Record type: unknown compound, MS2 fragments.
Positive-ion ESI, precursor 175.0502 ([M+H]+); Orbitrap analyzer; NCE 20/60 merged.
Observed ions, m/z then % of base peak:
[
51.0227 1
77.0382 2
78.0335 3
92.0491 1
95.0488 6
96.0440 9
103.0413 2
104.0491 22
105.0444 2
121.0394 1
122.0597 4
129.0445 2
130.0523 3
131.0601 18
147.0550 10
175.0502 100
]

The [M+H]+ assignment implies a neutral mass of 175.0502 - 1.0073 = 174.0429 Da.
Q: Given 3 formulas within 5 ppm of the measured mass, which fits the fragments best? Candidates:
C9H6N2O2 0.0 ppm, 95%
C6H10ClF3 +3.5 ppm, 0%
C4H7ClN6 +4.9 ppm, 3%
Discriminating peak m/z 131.0601: C9H6N2O2 explains as C8H7N2+; C4H7ClN6 has no candidate.
Best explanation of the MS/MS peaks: C9H6N2O2 (0.0 ppm, RDBE 8).
Major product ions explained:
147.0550 C8H7N2O+, loss of carbon monoxide (CO)
131.0601 C8H7N2+, loss of carbon dioxide (CO2)
Each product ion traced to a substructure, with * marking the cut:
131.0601 *c1ccnc2ncccc12
ID: n1cccc2c(C(=O)O)ccnc12  FORMULA: C9H6N2O2
